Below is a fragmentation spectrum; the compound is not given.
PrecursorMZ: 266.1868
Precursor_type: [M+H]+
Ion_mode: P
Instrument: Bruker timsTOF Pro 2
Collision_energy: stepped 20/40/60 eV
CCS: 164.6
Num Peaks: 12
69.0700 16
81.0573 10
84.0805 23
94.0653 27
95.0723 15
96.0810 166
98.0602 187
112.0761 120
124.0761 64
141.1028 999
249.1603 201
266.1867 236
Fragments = 249.1603 C14H21N2O2+; 141.1028 C7H13N2O+; 124.0761 C7H10NO+; 112.0761 C6H10NO+; 98.0602 C5H8NO+; 96.0810 C6H10N+
Neutral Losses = H3N (ammonia) to 249.1603
Formula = C14H23N3O2
Groups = amide; tertiary amine; piperidine
Smiles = C=CCN(CC=C)C(=O)CN1CCC(C(N)=O)CC1
